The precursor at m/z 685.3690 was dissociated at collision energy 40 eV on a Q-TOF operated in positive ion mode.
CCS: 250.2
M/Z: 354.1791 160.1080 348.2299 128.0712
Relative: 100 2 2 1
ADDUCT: [2M+Na]+
FORMULA: C18H25N3O3
PRECURSOR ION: C36H50N6NaO6+
SMILES: COc1cc(CC(=O)N2CCCC2CN(C(C)=O)C2CC2)ccn1
